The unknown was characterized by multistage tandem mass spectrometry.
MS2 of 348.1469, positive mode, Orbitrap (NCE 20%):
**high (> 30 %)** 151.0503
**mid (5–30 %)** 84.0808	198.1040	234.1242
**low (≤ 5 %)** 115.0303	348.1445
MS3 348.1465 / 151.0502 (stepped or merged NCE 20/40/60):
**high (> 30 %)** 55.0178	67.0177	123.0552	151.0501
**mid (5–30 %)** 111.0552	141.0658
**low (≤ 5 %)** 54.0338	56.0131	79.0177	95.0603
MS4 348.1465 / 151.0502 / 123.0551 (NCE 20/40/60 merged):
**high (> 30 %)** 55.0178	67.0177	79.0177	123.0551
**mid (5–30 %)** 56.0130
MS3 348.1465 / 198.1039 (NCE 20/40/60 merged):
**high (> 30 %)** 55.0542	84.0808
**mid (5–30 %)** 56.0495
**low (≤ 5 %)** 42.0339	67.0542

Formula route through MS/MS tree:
C16H19FN5O3+, minus C9H12FN3O gives C7H7N2O2+, minus CO gives C6H7N2O+
C16H19FN5O3+, minus C7H6N2O2 gives C9H13FN3O+
{"adduct": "[M+H]+", "formula": "C16H18FN5O3", "smiles": "Cc1cc(=O)n(CC(=O)N2CCC(Oc3ncc(F)cn3)CC2)cn1"}
